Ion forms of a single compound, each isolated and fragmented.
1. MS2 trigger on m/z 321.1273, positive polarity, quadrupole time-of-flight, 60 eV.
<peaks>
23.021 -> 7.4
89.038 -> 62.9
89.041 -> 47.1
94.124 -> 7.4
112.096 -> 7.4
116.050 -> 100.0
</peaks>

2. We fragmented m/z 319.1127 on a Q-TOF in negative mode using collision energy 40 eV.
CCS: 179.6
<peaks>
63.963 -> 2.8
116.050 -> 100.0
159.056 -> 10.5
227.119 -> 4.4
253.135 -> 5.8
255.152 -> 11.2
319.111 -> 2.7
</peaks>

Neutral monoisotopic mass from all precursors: 320.1200 from 321.1273 as [M+H]+, 320.1200 from 319.1127 as [M-H]-.
What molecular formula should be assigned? C16H20N2O3S
For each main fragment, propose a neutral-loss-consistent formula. from the [M+H]+ precursor, 116.050 C8H6N+, 89.041 C4H9S+
Predicted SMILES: O=C(NCCC1CCS(=O)(=O)CC1)c1cc2ccccc2[nH]1
